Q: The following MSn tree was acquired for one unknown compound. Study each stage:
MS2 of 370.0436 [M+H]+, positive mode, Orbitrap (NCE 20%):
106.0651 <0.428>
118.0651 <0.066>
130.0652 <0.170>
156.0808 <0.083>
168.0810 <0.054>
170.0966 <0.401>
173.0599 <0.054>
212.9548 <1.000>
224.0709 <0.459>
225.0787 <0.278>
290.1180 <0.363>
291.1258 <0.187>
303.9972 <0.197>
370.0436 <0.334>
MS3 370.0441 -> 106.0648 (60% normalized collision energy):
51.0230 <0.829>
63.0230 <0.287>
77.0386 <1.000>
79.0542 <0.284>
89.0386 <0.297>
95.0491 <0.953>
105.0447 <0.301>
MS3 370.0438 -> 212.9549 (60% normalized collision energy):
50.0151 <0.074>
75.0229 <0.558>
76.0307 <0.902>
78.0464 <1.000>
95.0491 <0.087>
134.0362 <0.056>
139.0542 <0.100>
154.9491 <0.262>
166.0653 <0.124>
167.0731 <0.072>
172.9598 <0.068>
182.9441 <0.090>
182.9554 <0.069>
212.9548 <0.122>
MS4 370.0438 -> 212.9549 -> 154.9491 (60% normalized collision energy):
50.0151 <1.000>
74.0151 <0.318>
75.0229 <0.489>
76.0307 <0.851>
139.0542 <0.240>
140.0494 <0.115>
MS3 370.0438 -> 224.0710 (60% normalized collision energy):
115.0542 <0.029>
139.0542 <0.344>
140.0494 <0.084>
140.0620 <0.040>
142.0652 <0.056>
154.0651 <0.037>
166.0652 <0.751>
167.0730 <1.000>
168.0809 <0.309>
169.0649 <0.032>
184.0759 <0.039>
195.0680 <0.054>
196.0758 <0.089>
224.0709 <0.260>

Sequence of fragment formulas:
C19H17BrNO2+ -(C12H9BrO2)-> C7H8N+
C19H17BrNO2+ -(C11H11N)-> C8H6BrO2+ -(C2H2O2)-> C6H4Br+
C19H17BrNO2+ -(C5H7Br)-> C14H10NO2+
Anyone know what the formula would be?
C19H16BrNO2
What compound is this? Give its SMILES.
Brc1cc2c(cc1C1Nc3ccccc3C3C=CCC31)OCO2
